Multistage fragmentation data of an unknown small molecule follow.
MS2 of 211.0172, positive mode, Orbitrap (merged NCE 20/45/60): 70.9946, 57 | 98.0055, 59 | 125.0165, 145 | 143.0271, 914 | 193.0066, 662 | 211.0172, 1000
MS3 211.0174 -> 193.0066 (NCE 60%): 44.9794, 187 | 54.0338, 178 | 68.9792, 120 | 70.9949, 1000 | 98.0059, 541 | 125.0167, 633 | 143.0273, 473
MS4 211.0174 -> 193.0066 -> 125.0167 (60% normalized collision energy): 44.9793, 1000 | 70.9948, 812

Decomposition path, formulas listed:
C8H7N2O3S+ -(H2O)-> C8H5N2O2S+ -(C3O2)-> C5H5N2S+
1. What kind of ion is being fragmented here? [M+H]+
2. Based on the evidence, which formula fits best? C8H6N2O3S
3. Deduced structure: Cc1csc2ncc(C(=O)O)c(=O)n12
